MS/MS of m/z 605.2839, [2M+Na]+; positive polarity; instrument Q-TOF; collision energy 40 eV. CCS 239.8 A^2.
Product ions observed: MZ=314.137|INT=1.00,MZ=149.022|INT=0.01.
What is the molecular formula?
C16H21NO4
Compound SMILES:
CC1(C)Cc2occc2CN(C(=O)C2CC(C(=O)O)C2)C1
Record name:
(1s,3s)-3-{7,7-dimethyl-4H,5H,6H,7H,8H-furo[3,2-c]azepine-5-carbonyl}cyclobutane-1-carboxylic acid
